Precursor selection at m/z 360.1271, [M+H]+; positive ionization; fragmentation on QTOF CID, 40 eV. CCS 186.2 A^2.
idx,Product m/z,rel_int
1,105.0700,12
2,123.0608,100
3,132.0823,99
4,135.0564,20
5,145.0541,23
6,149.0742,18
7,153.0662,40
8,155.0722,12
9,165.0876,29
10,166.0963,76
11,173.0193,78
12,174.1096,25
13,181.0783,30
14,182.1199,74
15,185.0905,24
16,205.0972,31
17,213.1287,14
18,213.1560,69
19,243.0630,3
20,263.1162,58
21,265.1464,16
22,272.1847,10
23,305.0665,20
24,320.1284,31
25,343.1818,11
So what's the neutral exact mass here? 359.1203
Formulas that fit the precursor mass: C16H22FNO5S (-1.2 ppm), C10H23FN5O4PS (+1.6 ppm), C13H21ClF3N3O3 (-7.0 ppm); 85 CHNOPSFCl formulas within 10 ppm
What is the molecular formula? C16H22FNO5S
What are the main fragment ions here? 181.0783 C6H15NO3S+; 123.0608 C8H8F+; 105.0700 C8H9+
Inferred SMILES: C(=O)(O)C(CNS(=O)(=O)Cc1ccc(C)cc1F)C1CCOCC1
